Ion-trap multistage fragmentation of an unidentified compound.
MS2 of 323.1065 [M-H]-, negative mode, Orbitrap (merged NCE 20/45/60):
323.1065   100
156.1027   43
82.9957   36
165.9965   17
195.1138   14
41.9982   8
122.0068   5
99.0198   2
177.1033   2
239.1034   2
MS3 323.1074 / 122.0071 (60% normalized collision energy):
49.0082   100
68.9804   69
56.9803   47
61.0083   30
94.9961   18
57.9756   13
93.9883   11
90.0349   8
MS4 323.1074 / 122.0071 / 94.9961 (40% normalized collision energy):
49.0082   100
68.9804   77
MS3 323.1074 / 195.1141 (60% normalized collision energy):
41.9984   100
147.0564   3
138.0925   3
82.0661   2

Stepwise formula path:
C15H19N2O4S-, minus C9H15NO4 gives C6H4NS-, minus CHN gives C5H3S-
C15H19N2O4S-, minus C5H4O2S gives C10H15N2O2-
FORMULA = C15H20N2O4S
SMILES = O=C(O)CCC1CCCN(C(=O)CNC(=O)c2cccs2)C1
